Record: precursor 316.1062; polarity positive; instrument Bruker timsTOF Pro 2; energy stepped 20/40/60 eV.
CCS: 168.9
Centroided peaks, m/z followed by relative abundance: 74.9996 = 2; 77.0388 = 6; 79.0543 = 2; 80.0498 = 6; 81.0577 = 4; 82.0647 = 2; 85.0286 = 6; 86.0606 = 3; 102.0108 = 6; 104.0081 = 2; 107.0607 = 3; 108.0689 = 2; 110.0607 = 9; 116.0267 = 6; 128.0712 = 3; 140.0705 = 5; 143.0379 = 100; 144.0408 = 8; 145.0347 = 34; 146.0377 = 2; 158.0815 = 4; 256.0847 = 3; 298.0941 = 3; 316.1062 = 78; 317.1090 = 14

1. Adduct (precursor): [M+H]+
2. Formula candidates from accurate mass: C12H10FN9O (-1.0 ppm), C13H18ClN3O4 (+1.1 ppm), C13H18ClF4NO (-7.6 ppm); 50 CHNOPSFCl formulas within 10 ppm
3. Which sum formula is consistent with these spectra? C13H18ClN3O4
4. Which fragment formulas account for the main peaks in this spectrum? 143.0379 C6H8ClN2+; 110.0607 C6H8NO+; 85.0286 C4H5O2+
5. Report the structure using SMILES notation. Cc1nn(CC(=O)N2CCOC(CC(=O)O)C2)c(C)c1Cl
